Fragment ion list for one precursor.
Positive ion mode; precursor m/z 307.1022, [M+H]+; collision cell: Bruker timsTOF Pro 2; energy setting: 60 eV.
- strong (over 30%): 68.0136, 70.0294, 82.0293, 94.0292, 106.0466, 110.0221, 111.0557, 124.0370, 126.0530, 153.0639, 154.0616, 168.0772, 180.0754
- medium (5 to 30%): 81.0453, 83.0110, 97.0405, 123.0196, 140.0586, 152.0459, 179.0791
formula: C11H13F3N4O3
smiles: Cn1c(=O)cc(N2CCN(CC(F)(F)F)C(=O)C2)[nH]c1=O
name: 3-methyl-6-[3-oxo-4-(2,2,2-trifluoroethyl)piperazin-1-yl]-1,2,3,4-tetrahydropyrimidine-2,4-dione
